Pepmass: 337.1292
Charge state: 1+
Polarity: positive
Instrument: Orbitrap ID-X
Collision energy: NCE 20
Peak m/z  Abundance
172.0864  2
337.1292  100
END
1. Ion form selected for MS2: [M+H]+
2. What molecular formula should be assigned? C18H16N4O3
3. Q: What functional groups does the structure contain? amide; benzene ring; pyridine; pyrazole
4. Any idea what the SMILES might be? Cn1cc(-c2ccc(CNC(=O)c3ccc4c(c3)OCO4)cn2)cn1
